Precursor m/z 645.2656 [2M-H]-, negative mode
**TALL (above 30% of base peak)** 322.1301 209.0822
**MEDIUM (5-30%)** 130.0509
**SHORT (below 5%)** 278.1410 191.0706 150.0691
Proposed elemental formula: C16H21NO6
Which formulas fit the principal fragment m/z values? 322.1301 C16H20NO6-; 130.0509 C5H8NO3-
Calculate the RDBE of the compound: 7
Putative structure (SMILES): COc1ccc(CCC(=O)N2CCOCC2C(=O)O)cc1OC
Instrument: Bruker timsTOF Pro 2
Energy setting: stepped 20/40/60 eV
CCS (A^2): 243.2
